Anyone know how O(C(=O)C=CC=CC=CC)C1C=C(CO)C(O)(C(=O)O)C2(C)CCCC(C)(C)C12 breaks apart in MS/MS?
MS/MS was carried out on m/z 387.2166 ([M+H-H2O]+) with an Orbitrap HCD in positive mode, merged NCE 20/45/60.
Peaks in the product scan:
- 79.054;5%
- 107.049;5%
- 135.044;10%
- 145.101;6%
- 163.039;100%
- 187.149;7%
- 189.164;6%
- 387.218;88%
